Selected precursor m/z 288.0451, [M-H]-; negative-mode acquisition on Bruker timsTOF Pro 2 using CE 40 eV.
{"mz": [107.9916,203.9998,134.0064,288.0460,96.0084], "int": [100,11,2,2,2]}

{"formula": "C13H11N3O3S", "precursor_ion": "C13H10N3O3S-", "fragments": "203.9998 C9H4N2O2S-; 107.9916 C5H2NS-", "smiles": "N#Cc1csc(C(=O)N(C2CC2)C2CC(=O)NC2=O)c1"}
